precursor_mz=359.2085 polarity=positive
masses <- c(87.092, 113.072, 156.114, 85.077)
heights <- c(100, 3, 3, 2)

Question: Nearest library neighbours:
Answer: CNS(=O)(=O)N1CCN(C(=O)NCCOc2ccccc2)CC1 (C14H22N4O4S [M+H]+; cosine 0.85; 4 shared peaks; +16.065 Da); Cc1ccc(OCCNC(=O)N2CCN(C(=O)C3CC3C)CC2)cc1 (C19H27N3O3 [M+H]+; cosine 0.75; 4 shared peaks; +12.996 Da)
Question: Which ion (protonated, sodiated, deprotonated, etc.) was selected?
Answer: [M+H]+
Question: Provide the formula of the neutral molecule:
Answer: C19H26N4O3
Question: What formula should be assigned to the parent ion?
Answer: C19H27N4O3+
Question: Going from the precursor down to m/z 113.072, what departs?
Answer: C14H18N2O2
Question: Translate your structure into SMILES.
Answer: C(COc1ccc(C#N)cc1)NC(=O)N1CCN(C(=O)C(C)(C)C)CC1
Question: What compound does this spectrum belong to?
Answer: N-[2-(4-cyanophenoxy)ethyl]-4-(2,2-dimethylpropanoyl)piperazine-1-carboxamide
Question: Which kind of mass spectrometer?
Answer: Bruker timsTOF Pro 2
Question: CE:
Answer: 40 eV
Question: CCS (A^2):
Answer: 177.4
